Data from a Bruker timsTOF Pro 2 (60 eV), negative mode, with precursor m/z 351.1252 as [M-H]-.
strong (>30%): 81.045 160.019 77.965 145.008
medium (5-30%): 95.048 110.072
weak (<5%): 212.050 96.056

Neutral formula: C14H20N6O3S
Predicted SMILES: Cc1cc(N2CCCC(NS(=O)(=O)c3ccnn3C)C2=O)n(C)n1
